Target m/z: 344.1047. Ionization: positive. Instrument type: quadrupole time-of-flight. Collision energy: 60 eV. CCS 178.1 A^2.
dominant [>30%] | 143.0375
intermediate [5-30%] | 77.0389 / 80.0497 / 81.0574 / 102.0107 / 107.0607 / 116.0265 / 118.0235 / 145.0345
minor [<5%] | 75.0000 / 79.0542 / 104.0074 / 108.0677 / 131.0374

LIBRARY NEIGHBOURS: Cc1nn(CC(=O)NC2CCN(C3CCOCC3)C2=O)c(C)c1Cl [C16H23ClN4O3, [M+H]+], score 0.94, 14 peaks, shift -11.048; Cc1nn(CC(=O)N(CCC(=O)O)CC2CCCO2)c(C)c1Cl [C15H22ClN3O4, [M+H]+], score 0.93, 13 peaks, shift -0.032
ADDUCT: [M+H]+
NEUTRAL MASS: 343.0967
CANDIDATE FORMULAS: C14H19Cl2N5O (+2.2 ppm), C13H21F3NO2PS (-2.5 ppm), C11H16F3N3O6 (-4.9 ppm); 79 CHNOPSFCl formulas within 10 ppm
FORMULA: C14H19Cl2N5O
GROUPS: amide; pyrazole; aryl chloride
SMILES: c1(Cl)c(C)nn(CCNC(=O)Cn2nc(C)c(Cl)c2C)c1C
